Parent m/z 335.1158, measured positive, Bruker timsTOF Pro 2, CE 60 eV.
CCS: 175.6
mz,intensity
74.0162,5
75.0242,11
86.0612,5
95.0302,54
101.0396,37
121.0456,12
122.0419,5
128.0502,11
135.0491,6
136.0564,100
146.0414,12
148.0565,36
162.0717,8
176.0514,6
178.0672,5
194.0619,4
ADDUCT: [M+H]+
CANDIDATE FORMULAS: C16H19N2O4P (+0.8 ppm), C15H15FN4O4 (+2.4 ppm), C13H23ClF3O2P (+2.7 ppm); 80 CHNOPSFCl formulas within 10 ppm
FORMULA: C15H15FN4O4
FRAGMENTS: 95.0302 C6H4F+; 86.0612 C4H8NO+
GROUPS: carboxylic acid, amide, benzene ring, morpholine, aryl fluoride
SMILES: Cc1c(C(=O)N2CCOCC2C(=O)O)nnn1-c1ccc(F)cc1
